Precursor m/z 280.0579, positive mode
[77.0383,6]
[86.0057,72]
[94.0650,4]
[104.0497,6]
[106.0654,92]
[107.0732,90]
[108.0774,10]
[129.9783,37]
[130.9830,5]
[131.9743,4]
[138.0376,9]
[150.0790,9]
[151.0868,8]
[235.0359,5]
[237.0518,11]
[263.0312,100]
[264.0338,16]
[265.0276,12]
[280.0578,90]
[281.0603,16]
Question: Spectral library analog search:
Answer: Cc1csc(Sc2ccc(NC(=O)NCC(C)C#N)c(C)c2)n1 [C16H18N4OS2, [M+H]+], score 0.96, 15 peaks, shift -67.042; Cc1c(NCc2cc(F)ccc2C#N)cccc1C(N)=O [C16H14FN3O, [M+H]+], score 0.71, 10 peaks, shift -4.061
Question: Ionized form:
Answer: [M+H]+
Question: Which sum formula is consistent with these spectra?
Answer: C12H13N3OS2
Question: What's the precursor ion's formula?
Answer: C12H14N3OS2+
Question: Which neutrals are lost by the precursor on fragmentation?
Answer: H3N (ammonia) to 263.0312
Question: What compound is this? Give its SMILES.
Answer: Cc1csc(Sc2ccc(NC(N)=O)c(C)c2)n1
Question: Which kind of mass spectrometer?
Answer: Bruker timsTOF Pro 2
Question: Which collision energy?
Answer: 20/40/60 eV combined
Question: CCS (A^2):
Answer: 162.9
